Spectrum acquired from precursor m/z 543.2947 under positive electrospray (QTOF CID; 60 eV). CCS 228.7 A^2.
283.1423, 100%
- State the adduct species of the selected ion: [2M+Na]+
- Suggest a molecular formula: C15H20N2O2
- Main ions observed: 283.1423 C15H20N2NaO2+
